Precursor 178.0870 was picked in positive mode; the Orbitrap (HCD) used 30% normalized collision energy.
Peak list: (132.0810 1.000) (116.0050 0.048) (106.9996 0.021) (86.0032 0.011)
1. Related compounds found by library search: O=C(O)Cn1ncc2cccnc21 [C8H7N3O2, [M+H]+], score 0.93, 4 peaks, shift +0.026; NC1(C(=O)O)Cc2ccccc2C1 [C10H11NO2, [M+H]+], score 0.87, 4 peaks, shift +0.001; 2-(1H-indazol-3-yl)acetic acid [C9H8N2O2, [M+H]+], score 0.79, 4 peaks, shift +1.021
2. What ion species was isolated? [M+H]+
3. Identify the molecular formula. C10H11NO2
4. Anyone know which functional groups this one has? carboxylic acid, aniline nitrogen, benzene ring
5. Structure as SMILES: O=C(O)C1CCNc2ccccc21
